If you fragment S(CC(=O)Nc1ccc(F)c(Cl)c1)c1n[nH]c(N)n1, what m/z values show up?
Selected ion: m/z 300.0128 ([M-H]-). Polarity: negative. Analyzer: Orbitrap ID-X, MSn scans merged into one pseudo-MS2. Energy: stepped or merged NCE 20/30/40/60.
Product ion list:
56.9801 373 C2HS-
57.9753 463 CNS-
114.0000 328
115.0078 308
127.0079 729
155.0027 808 C4H3N4OS-
168.9966 598
226.0291 999
